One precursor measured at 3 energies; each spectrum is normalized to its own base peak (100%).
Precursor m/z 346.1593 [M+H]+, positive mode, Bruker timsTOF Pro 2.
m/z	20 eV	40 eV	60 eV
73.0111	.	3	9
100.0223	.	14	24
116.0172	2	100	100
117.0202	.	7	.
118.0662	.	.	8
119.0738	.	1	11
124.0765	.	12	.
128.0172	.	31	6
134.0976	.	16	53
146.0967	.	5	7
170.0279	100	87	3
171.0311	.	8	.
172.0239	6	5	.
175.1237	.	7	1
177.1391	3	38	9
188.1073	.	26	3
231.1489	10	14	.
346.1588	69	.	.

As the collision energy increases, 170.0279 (C7H8NO2S+) gives way to 116.0172 (C4H6NOS+) as the dominant ion.
Question: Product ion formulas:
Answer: 231.1489 C14H19N2O+; 188.1073 C12H14NO+; 177.1391 C11H17N2+; 170.0279 C7H8NO2S+; 134.0976 C9H12N+; 128.0172 C5H6NOS+; 124.0765 C7H10NO+; 119.0738 C8H9N+
Question: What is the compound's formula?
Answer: C18H23N3O2S
Question: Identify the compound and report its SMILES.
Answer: Cc1cccc(N2CCN(C(=O)CCn3c(C)csc3=O)CC2)c1
